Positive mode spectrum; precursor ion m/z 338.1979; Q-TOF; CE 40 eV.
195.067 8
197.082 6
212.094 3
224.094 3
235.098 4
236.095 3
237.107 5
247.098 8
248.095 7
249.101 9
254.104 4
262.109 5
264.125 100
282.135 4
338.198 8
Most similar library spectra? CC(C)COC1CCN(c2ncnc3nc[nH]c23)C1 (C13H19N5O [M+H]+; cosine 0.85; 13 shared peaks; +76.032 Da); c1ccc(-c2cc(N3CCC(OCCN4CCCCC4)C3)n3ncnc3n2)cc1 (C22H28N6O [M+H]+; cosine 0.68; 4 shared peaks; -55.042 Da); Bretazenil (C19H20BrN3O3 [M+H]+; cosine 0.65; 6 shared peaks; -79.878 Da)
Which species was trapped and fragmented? [M+H]+
Provide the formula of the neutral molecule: C19H23N5O
Which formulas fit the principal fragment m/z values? 264.125 C15H14N5+; 247.098 C15H11N4+; 195.067 C11H7N4+
Substructures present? benzene ring, pyrrolidine, imidazole, pyrimidine
Q: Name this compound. 6-[3-(2-methylpropoxy)pyrrolidin-1-yl]-9-phenyl-9H-purine
Identify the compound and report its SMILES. CC(C)COC1CCN(c2ncnc3c2ncn3-c2ccccc2)C1
